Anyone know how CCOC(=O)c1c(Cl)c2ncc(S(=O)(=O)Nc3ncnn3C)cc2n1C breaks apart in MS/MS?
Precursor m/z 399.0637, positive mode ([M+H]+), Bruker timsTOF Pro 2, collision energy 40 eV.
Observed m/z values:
High [over 30%]: 210.020 371.033 [C12H12ClN6O4S+] | Mid [5 to 30%]: 209.012 237.043 [C11H10ClN2O2+] 238.051 307.071 314.995 | Low [up to 5%]: 98.059 236.023 251.033 399.064 [C14H16ClN6O4S+]
Ion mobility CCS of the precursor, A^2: 193.6
